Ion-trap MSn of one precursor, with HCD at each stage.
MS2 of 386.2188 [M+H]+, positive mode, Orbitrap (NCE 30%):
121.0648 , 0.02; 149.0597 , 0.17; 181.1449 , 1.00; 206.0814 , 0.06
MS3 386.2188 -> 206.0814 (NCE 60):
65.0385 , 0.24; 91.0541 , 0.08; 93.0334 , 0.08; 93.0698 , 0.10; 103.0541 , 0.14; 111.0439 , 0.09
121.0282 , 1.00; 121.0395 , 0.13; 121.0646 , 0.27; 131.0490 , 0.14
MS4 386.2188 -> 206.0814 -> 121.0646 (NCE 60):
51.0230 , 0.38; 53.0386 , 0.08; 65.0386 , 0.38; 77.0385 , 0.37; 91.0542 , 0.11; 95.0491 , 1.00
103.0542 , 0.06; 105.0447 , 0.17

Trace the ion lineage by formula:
C20H28N5O3+ -(C9H16N4)-> C11H12NO3+ -(C3H3NO2)-> C8H9O+
formula: C20H27N5O3
smiles: C(C)Oc1ccccc1C(=O)NCC(=O)N1CCC(c2nncn2CC)CC1
